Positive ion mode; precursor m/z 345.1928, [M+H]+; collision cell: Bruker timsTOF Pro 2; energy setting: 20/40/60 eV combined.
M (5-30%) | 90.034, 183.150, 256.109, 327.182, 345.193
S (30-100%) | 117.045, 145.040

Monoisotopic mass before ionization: 344.1848. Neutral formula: C18H24N4O3. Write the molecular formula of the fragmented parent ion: C18H25N4O3+. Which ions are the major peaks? 327.182 C18H23N4O2+, 145.040 C8H5N2O+, 117.045 C7H5N2+. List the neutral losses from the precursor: H2O (water) to 327.182. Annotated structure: CCC(CO)NC(=O)C1CCCN(C(=O)c2ccc3[nH]ncc3c2)C1.
